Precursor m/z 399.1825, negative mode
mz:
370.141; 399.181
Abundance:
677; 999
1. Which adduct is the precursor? [M-H]-
2. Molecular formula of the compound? C24H24N4O2
3. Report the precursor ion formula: C24H23N4O2-
4. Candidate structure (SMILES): CCOc1ccc(Nc2nc3ccccc3nc2Nc2ccc(OCC)cc2)cc1
5. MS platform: Orbitrap ID-X
6. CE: 20% (normalized)
